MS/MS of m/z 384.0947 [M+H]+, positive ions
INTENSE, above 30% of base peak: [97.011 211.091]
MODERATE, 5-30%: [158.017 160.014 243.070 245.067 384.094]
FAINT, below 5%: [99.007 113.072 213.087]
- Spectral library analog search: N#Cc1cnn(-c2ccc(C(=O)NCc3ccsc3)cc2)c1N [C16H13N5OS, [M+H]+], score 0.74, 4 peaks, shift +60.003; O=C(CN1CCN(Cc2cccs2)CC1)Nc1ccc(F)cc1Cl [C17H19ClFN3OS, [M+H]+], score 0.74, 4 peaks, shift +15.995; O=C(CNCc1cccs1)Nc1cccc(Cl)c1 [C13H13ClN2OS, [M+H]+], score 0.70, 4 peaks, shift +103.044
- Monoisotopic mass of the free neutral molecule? 383.0871
- Neutral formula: C17H19ClFN3O2S
- Which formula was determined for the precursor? C17H20ClFN3O2S+
- Assign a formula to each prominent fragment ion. 243.070 C11H13ClFN2O+; 158.017 C7H6ClFN+; 97.011 C5H5S+
- Identify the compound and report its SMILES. N(C(=O)CN(CC)CC(=O)NCc1cccs1)c1cc(Cl)ccc1F
- Chemical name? 2-({[(5-chloro-2-fluorophenyl)carbamoyl]methyl}(ethyl)amino)-N-[(thiophen-2-yl)methyl]acetamide
- MS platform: Bruker timsTOF Pro 2
- Energy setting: stepped 20/40/60 eV
- Collision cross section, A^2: 194.3
